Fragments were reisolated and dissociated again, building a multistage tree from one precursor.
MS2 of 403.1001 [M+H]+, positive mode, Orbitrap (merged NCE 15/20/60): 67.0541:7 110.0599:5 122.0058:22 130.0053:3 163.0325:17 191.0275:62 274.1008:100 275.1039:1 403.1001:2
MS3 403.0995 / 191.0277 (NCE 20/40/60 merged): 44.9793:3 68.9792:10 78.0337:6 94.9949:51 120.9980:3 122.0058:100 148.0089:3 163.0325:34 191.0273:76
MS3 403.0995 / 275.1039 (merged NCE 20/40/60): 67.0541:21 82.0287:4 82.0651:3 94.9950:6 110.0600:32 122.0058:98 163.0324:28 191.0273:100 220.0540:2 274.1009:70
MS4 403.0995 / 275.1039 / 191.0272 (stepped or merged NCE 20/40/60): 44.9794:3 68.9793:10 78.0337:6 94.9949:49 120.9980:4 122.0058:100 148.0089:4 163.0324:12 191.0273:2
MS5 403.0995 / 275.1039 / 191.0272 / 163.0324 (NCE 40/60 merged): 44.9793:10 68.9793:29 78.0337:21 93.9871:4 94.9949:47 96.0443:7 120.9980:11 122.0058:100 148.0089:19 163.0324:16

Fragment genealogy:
C19H20ClN4O2S+, minus C10H13ClN2O gives C9H7N2OS+
C19H20ClN4O2S+, minus C5H4O2S gives C14H16ClN4+
formula	C19H19ClN4O2S
smiles	Cn1nc(-c2cccs2)cc1C(=O)N1CCCC(Oc2ccncc2Cl)C1
